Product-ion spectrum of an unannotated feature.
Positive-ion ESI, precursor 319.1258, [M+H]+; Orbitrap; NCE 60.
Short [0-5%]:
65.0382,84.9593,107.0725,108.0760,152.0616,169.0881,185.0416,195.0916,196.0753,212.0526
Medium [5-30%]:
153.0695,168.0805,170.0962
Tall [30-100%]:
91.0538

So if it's [M+H]+, the molecule itself is 319.1258 - 1.0073 = 318.1185 Da.
Formula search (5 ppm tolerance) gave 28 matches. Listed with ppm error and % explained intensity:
C10H16F2N8S -0.5 ppm, 96%
C20H18N2S -1.7 ppm, 96%
C9H15FN8O4 -4.7 ppm, 97%
Tied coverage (C20H18N2S / C9H15FN8O4). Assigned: C20H18N2S | -1.7 ppm | RDBE 13
Working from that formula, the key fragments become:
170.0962 C12H12N+, loss of C8H7NS
168.0805 C12H10N+, loss of C8H9NS
153.0695 C12H9+, loss of C8H10N2S
107.0725 C7H9N+, loss of C13H10NS
91.0538 C7H7+, loss of C13H12N2S; benzyl/tropylium
ID: S=C(NCc1ccccc1)Nc1ccc(-c2ccccc2)cc1  FORMULA: C20H18N2S
